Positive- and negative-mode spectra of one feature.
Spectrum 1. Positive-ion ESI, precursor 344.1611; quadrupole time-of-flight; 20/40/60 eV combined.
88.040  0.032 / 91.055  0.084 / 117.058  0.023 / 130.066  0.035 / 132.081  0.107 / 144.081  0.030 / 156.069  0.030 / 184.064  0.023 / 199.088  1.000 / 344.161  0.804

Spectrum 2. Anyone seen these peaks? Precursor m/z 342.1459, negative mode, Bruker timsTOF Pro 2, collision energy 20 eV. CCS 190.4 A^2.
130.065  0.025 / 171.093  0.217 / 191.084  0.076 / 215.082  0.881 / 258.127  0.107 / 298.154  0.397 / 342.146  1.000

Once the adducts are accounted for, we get 343.1538 from 344.1611 as [M+H]+, 343.1532 from 342.1459 as [M-H]-.
Q: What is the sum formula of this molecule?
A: C18H21N3O4
Q: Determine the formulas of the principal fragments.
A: from the [M-H]- precursor, 298.154 C17H20N3O2-, 171.093 C11H11N2-
Q: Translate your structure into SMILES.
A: Cc1ccccc1-n1ncc(C(=O)N2CCOC(CC(=O)O)C2)c1C
